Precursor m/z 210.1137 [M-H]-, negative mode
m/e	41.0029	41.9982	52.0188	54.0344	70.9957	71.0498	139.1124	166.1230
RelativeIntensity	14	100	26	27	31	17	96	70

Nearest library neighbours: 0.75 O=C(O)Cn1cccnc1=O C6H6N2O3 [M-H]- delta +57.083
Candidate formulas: C11H17NO3 (+0.6 ppm), C9H19F2NS (+1.7 ppm), C6H18ClN5O (+4.7 ppm), C8H18FNO4 (-4.8 ppm)
Predicted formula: C11H17NO3
Which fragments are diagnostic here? 41.9982 = cyanate
Propose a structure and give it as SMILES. O=C(O)C1CN(C(=O)C2CCCCC2)C1
MS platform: Orbitrap ID-X
CE: 60% (normalized)
